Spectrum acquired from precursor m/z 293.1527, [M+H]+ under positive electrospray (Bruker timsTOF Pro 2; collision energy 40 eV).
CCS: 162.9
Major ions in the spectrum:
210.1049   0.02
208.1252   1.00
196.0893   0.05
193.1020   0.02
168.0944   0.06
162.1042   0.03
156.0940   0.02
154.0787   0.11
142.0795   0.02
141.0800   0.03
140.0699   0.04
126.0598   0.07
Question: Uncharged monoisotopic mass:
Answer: 292.1448
Question: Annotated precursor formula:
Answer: C13H18FN6O+
Question: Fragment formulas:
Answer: 208.1252 C11H15FN3+; 196.0893 C9H11FN3O+; 168.0944 C8H11FN3+; 154.0787 C7H9FN3+; 126.0598 C6H7FN2+
Question: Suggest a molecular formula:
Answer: C13H17FN6O
Question: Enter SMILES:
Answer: CCc1ncnc(N2CCC(O)(Cn3ccnn3)C2)c1F
